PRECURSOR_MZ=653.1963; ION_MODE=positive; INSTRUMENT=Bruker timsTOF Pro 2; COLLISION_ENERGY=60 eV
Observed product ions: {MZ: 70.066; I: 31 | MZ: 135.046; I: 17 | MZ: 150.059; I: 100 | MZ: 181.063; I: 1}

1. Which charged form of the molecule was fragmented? [2M+H]+
2. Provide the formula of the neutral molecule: C14H18N2O5S
3. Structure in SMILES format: CN(C(=O)NCc1cccc(C(=O)O)c1)C1CCS(=O)(=O)C1
